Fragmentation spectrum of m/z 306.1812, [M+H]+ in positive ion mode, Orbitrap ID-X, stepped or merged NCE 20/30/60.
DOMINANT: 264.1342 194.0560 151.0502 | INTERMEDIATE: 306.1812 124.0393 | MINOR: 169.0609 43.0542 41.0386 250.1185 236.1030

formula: C16H23N3O3
smiles: CCCOc1ccnc2c1c(=O)n(CCC(C)C)c(=O)n2C
